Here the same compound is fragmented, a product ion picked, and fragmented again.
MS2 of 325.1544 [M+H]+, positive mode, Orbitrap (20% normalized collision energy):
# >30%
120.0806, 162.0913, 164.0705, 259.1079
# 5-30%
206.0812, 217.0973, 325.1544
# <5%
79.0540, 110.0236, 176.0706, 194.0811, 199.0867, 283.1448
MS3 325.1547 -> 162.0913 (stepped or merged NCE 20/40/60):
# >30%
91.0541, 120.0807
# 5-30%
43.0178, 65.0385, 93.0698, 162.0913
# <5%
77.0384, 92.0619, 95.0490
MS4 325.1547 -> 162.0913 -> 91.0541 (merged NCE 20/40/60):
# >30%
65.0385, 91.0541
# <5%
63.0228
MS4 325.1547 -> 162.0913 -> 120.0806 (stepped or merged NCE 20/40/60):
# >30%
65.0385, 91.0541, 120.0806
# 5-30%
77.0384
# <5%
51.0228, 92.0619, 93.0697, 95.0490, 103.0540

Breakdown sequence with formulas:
C19H21N2O3+ -(C9H9NO2)-> C10H12NO+ -(C3H5NO)-> C7H7+
C19H21N2O3+ -(C9H9NO2)-> C10H12NO+ -(C2H2O)-> C8H10N+
Elemental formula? C19H20N2O3
Which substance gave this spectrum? N-[(1,3-dioxo-1,3,3a,4,7,7a-hexahydro-2H-4,7-methanoisoindol-2-yl)methyl]-N-(4-methylphenyl)acetamide
Best-matching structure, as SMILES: CC(=O)N(CN1C(=O)C2C3C=CC(C3)C2C1=O)c1ccc(C)cc1
